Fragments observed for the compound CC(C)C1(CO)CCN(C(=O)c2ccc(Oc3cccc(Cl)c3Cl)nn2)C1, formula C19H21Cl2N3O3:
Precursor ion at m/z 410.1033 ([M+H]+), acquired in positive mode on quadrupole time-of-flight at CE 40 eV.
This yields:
strong (>30%): 160.957 [C6H3Cl2O+] 266.973 [C11H5Cl2N2O2+]
medium (5-30%): 109.102 [C8H13+] 110.061 [C6H8NO+] 110.098 [C7H12N+] 126.129 [C8H16N+] 132.962 [C5H3Cl2+] 182.977 240.994 [C10H7Cl2N2O+] 284.985 296.000 [C12H8Cl2N3O2+] 350.047 [C16H14Cl2N3O2+] 392.094 [C19H20Cl2N3O2+]
weak (<5%): 167.051 176.004 204.004 284.000 [C11H8Cl2N3O2+] 410.104 [C19H22Cl2N3O3+]
CCS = 194.9
